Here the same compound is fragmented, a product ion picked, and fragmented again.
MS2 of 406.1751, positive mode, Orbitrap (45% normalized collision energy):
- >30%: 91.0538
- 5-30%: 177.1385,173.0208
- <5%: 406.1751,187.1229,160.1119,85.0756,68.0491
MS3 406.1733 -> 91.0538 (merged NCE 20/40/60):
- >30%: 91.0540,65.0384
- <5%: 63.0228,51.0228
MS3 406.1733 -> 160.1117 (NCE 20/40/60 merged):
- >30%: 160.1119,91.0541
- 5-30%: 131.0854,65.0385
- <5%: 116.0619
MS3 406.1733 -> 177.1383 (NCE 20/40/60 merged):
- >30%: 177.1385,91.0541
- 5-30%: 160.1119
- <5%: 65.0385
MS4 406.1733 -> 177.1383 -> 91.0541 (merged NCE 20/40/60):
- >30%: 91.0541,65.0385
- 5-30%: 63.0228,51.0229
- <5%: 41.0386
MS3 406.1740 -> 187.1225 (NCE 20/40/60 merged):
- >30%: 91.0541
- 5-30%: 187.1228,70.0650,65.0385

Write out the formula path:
C21H23F3N3O2+ -(C14H16F3N3O2)-> C7H7+
C21H23F3N3O2+ -(C10H9F3N2O2)-> C11H14N+
C21H23F3N3O2+ -(C10H6F3NO2)-> C11H17N2+ -(C4H10N2)-> C7H7+
C21H23F3N3O2+ -(C9H8F3NO2)-> C12H15N2+
{"adduct": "[M+H]+", "formula": "C21H22F3N3O2", "smiles": "O=C(CNC(=O)c1cccc(C(F)(F)F)c1)NC1CCN(Cc2ccccc2)C1"}
